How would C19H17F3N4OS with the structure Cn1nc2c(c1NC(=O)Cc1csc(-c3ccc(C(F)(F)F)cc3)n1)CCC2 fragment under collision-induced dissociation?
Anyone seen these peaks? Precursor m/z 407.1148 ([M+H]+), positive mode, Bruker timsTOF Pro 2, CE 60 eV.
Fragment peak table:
peak_mz: 80.0501 y: 12
peak_mz: 94.0656 y: 21
peak_mz: 110.0721 y: 28
peak_mz: 121.0764 y: 32 annotation: C7H9N2+
peak_mz: 136.0510 y: 74 annotation: C6H6N3O+
peak_mz: 138.1029 y: 63 annotation: C7H12N3+
peak_mz: 164.0823 y: 100 annotation: C8H10N3O+
peak_mz: 242.0248 y: 16 annotation: C11H7F3NS+
Collision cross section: 195.8
